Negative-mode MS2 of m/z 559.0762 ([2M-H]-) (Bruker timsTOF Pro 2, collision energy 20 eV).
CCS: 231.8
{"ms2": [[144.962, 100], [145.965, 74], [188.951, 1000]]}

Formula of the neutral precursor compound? C13H10ClFN2O2. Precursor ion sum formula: C26H19Cl2F2N4O4-.
